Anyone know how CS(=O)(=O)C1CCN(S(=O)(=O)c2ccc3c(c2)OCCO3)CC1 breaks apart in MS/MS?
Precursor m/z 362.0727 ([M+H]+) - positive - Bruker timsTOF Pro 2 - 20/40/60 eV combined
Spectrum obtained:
(135.0450 999)
(199.0071 911)
(362.0729 797)
(107.0132 637)
(151.0401 174)
(82.0656 134)
(282.0801 133)
(163.0514 68)
(228.0354 34)
(84.0813 23)
CCS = 174.5
